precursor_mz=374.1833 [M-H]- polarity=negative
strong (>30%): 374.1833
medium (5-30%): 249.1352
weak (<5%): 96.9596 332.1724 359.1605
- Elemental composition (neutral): C18H25N5O4
- Which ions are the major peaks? 332.1724 C16H22N5O3-, 249.1352 C12H17N4O2-
- Instrument: Orbitrap ID-X
- Which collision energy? NCE 20%
